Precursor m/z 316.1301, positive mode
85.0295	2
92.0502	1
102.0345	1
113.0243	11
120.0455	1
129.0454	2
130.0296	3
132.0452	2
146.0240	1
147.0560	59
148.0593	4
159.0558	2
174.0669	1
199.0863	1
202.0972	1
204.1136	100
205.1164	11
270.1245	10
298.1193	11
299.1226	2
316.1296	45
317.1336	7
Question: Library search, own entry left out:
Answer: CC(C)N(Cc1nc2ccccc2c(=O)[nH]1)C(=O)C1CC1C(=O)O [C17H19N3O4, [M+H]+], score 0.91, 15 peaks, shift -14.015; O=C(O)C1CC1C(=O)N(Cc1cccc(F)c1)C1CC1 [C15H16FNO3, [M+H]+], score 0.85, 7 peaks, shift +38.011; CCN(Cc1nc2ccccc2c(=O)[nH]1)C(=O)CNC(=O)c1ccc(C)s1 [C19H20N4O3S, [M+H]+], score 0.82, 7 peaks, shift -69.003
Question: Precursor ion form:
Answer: [M+H]+
Question: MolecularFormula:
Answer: C16H17N3O4
Question: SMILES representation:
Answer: CCN(Cc1nc2ccccc2c(=O)[nH]1)C(=O)C1CC1C(=O)O
Question: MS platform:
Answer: Bruker timsTOF Pro 2
Question: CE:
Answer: 20/40/60 eV combined
